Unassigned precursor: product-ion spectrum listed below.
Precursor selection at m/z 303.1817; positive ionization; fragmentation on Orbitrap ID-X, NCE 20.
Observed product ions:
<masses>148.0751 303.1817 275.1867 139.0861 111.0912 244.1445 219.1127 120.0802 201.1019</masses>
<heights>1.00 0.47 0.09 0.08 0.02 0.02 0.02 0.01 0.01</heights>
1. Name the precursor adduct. [M+H]+
2. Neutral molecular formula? C16H22N4O2
3. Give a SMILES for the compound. CN(C)c1cccc(C(=O)N2CC(N3CCNC(=O)C3)C2)c1
